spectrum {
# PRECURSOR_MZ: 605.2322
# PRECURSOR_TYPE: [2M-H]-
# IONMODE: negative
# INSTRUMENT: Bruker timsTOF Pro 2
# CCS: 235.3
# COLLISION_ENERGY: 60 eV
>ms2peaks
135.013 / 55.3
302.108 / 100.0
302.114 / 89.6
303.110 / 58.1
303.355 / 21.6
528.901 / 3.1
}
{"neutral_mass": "303.1195", "formula": "C13H16F3N3O2", "rdbe": "6"}
